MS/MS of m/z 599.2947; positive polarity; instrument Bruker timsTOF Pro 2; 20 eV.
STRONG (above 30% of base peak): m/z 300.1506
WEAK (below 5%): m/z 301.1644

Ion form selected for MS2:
[2M+H]+
Monoisotopic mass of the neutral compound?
299.1434
Candidate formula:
C17H18FN3O
